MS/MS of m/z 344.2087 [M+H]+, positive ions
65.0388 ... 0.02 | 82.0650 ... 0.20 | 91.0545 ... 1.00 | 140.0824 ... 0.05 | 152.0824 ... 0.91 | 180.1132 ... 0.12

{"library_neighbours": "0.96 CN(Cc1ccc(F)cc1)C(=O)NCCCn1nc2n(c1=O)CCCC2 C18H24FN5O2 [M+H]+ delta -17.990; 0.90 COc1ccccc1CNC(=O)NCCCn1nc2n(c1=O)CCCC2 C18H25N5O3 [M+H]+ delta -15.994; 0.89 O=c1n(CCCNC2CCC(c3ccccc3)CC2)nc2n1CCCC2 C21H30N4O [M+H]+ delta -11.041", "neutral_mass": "343.2008", "candidate_formulas": "C9H27FN9O2P (+1.4 ppm), C18H25N5O2 (+1.7 ppm), C17H30ClN3O2 (-3.6 ppm); 29 CHNOPSFCl formulas within 10 ppm", "formula": "C18H25N5O2", "fragments": "180.1132 C9H14N3O+, 152.0824 C7H10N3O+, 91.0545 C7H7+", "smiles": "CN(Cc1ccccc1)C(=O)NCCCn1nc2n(c1=O)CCCC2", "name": "1-benzyl-1-methyl-3-(3-{3-oxo-2H,3H,5H,6H,7H,8H-[1,2,4]triazolo[4,3-a]pyridin-2-yl}propyl)urea", "instrument": "Bruker timsTOF Pro 2", "collision_energy": "60 eV", "ccs": "185.3"}
